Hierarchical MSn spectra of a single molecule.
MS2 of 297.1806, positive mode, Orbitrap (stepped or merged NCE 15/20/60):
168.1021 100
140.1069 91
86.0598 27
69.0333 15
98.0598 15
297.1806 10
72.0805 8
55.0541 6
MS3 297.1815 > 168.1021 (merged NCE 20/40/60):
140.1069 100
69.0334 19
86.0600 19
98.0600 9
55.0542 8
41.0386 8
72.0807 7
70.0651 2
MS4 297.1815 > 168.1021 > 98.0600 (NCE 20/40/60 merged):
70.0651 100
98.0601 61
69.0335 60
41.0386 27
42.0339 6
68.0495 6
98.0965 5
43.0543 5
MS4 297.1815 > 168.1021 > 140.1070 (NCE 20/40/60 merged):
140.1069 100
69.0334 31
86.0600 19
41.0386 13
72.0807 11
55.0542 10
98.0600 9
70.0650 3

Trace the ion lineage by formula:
C15H25N2O4+ -(C6H11NO2)-> C9H14NO2+ -(C4H6O)-> C5H8NO+
C15H25N2O4+ -(C6H11NO2)-> C9H14NO2+ -(CO)-> C8H14NO+
What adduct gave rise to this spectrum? [M+H]+. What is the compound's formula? C15H24N2O4. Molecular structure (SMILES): O1C2COCC1CN(C(=O)C(C(C)C)N1CCCC1=O)C2.
